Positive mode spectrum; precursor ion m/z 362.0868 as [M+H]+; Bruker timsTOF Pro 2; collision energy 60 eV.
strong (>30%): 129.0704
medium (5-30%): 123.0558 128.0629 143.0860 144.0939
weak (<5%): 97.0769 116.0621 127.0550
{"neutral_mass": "361.0790", "formula": "C17H20BrN3O", "rdbe": "9", "groups": "amide; benzene ring; pyrazole; aryl bromide", "smiles": "Cc1c(C(=O)NC2CCCCc3cc(Br)ccc32)cnn1C", "name": "N-{2-bromo-6,7,8,9-tetrahydro-5H-benzo[7]annulen-5-yl}-1,5-dimethyl-1H-pyrazole-4-carboxamide"}
